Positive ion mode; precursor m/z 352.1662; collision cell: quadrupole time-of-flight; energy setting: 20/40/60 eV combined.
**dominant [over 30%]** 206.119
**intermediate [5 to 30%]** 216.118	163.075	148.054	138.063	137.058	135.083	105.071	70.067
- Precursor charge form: [M+H]+
- Candidate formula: C20H21N3O3
- In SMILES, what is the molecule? COc1ccc2c(c1)OCCN(C(C)c1nc(-c3ccccc3)no1)C2
